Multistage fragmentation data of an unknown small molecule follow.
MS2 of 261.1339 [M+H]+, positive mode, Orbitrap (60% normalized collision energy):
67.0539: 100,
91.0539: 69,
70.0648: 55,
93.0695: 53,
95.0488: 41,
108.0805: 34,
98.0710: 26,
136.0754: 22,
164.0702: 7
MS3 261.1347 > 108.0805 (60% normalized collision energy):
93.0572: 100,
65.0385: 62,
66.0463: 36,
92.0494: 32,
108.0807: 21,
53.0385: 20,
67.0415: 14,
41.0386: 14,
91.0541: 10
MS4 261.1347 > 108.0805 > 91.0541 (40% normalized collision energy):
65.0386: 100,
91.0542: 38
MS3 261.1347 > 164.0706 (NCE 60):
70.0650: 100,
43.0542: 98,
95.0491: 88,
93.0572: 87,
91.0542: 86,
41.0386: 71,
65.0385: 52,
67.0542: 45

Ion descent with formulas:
C13H17N4O2+ -(C6H7N3O2)-> C7H10N+ -(H3N)-> C7H7+
C13H17N4O2+ -(C4H7N3)-> C9H10NO2+
Formula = C13H16N4O2
Smiles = CC(C)c1cc(C(=O)Nc2ccnn2C)cc(=O)[nH]1
